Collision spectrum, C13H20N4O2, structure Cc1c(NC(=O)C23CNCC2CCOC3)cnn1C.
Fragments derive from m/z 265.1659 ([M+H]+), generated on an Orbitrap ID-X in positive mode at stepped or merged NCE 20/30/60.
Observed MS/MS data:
SMALL PEAKS: m/z 81.0696 [C6H9+]
MID-SIZE PEAKS: m/z 56.0493 [C3H6N+],67.0540 [C5H7+],68.0492 [C4H6N+],69.0696 [C5H9+],79.0539 [C6H7+],82.0649 [C5H8N+],95.0601 [C5H7N2+],97.0645 [C6H9O+],112.0868 [C5H10N3+],124.0868 [C6H10N3+],125.0594 [C7H9O2+],247.1552 [C13H19N4O+]
BIG PEAKS: m/z 126.0911 [C7H12NO+],154.0861 [C8H12NO2+],265.1658 [C13H21N4O2+]
